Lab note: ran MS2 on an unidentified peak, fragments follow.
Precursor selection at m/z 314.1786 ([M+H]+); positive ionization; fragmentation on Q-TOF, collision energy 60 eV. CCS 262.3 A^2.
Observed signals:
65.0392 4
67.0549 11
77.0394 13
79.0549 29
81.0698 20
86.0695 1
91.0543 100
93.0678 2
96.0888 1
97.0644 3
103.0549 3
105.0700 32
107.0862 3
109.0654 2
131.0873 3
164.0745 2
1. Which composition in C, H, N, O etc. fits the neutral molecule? C16H27NO3S
2. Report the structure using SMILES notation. O=C(NCC1CCCCS1(=O)=O)C1CC1C1CCCCC1
